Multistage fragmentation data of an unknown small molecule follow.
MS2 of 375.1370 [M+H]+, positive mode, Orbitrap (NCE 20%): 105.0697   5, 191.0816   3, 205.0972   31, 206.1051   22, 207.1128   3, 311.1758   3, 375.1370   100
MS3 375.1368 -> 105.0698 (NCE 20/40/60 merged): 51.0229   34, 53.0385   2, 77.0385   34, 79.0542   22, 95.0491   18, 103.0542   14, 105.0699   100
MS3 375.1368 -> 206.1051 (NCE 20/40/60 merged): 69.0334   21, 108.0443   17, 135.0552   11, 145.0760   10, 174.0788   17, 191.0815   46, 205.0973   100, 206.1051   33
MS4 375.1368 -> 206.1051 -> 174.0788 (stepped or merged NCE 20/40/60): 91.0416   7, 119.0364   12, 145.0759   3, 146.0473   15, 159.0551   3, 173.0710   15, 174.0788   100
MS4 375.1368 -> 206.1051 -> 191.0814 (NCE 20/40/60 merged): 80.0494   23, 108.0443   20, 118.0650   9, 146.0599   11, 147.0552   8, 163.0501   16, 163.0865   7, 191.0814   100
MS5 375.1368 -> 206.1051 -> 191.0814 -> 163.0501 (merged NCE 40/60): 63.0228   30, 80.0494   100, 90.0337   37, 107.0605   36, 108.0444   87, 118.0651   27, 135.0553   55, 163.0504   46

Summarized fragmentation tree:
C19H23N2O4S+ -(C11H14N2O4S)-> C8H9+
C19H23N2O4S+ -(C8H9O2S)-> C11H14N2O2+ -(CH4O)-> C10H10N2O+
C19H23N2O4S+ -(C8H9O2S)-> C11H14N2O2+ -(CH3)-> C10H11N2O2+ -(C2H4)-> C8H7N2O2+
1. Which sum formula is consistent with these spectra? C19H22N2O4S
2. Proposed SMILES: COc1ccc(NS(=O)(=O)CCc2ccccc2)cc1N1CCCC1=O
